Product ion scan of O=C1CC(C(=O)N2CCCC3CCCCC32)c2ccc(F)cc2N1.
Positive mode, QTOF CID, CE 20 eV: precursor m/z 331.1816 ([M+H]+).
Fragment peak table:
331.182(100)
221.073(4)
209.072(11)
192.045(3)
168.139(3)
164.051(55)
140.144(34)
123.117(4)
81.069(3)
CCS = 177.4
